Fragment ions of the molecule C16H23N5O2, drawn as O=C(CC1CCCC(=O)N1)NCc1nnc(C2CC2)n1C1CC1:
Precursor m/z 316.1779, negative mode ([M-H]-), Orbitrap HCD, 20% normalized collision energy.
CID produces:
peaks = [
    (179.0932,13,"C8H11N4O-"),
    (195.1131,3),
    (219.1245,30,"C11H15N4O-"),
    (276.1462,7,"C13H18N5O2-"),
    (316.1774,100,"C16H22N5O2-")
]
